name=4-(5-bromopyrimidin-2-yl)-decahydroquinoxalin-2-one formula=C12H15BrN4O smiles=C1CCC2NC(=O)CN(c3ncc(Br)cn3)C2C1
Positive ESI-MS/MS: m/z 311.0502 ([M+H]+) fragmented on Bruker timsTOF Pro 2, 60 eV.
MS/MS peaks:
ABUNDANT (> 30 %): [173.967; 185.967; 156.940; 81.071; 211.982]
LESS ABUNDANT (5–30 %): [107.049; 79.055; 158.956]
